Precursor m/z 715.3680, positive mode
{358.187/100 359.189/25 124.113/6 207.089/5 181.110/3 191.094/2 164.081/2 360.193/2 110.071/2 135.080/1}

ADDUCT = [2M+H]+
FORMULA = C18H23N5O3
GROUPS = lactam; imide; urea; pyrrolidine; pyrazole
NAME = 2-[1-(1-methyl-1H-pyrazol-4-yl)-2-oxopyrrolidin-3-yl]-decahydro-1H-imidazo[1,5-a]indole-1,3-dione
SMILES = Cn1cc(N2CCC(N3C(=O)C4CC5CCCCC5N4C3=O)C2=O)cn1
INSTRUMENT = Bruker timsTOF Pro 2
COLLISION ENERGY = 60 eV
CCS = 258.5
